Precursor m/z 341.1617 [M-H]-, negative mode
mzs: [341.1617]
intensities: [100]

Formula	C18H22N4O3
Precursor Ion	C18H21N4O3-
Instrument	Orbitrap ID-X
Collision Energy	20% (normalized)
